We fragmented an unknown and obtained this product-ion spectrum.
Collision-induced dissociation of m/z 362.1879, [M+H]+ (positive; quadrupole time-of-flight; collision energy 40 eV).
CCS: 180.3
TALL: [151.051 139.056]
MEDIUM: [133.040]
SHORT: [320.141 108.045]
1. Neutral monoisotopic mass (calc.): 361.1802
2. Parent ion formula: C19H25FN3O3+
3. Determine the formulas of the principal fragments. 139.056 C8H8FO+; 133.040 C7H5N2O+
4. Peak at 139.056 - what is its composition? C8H8FO+
5. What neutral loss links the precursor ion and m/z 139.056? C11H17N3O2
6. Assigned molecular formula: C19H24FN3O3
7. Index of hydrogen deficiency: 9
8. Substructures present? methoxy, urea, benzene ring, pyridine, aryl fluoride
9. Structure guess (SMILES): Fc1cc(CN(C)C(=O)NCc2ccc(OCCC)nc2)ccc1OC
